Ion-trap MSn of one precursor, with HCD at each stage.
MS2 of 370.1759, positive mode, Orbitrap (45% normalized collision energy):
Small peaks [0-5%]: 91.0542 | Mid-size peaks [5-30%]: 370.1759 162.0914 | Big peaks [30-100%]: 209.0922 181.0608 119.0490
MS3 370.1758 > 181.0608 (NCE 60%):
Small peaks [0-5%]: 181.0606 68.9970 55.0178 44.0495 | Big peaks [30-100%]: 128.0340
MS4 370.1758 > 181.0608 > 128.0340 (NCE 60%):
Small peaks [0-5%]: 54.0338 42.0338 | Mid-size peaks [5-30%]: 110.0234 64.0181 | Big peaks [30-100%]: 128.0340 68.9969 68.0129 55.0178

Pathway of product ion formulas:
C20H24N3O4+ -(C12H15NO)-> C8H9N2O3+ -(C3H3N)-> C5H6NO3+
- By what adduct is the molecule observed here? [M+H]+
- Which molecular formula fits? C20H23N3O4
- Annotated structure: CCOc1cn2c(cc1=O)C(=O)N(CCNC(=O)c1ccccc1C)CC2
